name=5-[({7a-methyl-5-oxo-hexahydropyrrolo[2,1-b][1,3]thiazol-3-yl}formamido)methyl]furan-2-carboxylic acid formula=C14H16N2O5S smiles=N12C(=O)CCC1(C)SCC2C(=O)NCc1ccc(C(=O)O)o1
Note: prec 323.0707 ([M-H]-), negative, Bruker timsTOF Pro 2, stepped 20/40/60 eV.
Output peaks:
strong (>30%): 182.0284 [C8H8NO2S-] 96.0458 [C5H6NO-] 323.0715 [C14H15N2O5S-]
medium (5-30%): 245.0931 [C13H13N2O3-] 279.0816 [C13H15N2O3S-] 122.0613 [C7H8NO-] 156.0488 [C7H10NOS-] 102.0024 [C3H4NOS-] 120.0456 [C7H6NO-]
weak (<5%): 148.0403 [C8H6NO2-] 110.0612 [C6H8NO-]
CCS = 168.9
